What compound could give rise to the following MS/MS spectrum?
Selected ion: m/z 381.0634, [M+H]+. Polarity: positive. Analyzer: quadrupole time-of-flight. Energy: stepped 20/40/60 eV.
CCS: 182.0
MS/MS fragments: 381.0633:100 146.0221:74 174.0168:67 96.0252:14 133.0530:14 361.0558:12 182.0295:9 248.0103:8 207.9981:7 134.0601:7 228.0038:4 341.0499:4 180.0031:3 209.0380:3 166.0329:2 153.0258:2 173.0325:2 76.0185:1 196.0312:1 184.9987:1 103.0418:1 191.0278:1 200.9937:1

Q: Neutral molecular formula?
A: C16H11F3N4O2S
Q: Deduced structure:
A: n1cccc(C(=O)Nc2nc(-c3ccc(OC)cc3)ns2)c1C(F)(F)F
Q: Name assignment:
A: N-[3-(4-methoxyphenyl)-1,2,4-thiadiazol-5-yl]-2-(trifluoromethyl)pyridine-3-carboxamide
